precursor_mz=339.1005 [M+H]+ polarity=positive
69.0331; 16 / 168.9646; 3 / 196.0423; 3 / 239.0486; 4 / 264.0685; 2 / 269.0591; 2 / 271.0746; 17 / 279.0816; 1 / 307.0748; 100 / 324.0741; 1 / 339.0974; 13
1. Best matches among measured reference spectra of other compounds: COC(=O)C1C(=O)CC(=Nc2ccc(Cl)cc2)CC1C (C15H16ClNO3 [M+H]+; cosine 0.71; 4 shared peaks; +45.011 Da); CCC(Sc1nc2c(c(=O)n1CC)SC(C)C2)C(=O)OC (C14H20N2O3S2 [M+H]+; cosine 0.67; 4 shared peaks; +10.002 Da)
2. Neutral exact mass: 338.0936
3. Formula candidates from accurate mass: C15H18N2O5S (-1.2 ppm), C8H21ClF2N6S2 (+1.9 ppm), C8H15F5N6OS (-4.7 ppm); 48 CHNOPSFCl formulas within 5 ppm
4. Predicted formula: C15H18N2O5S
5. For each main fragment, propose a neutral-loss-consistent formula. 307.0748 C14H15N2O4S+; 271.0746 C11H15N2O4S+; 239.0486 C10H11N2O3S+; 69.0331 C4H5O+
6. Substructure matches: ester; amide; methoxy; carbamate; thiophene
7. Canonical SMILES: COC(=O)c1c(NC(=O)C2CC2)sc2c1CCN(C(=O)OC)C2
8. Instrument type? Orbitrap ID-X
9. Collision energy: NCE 15
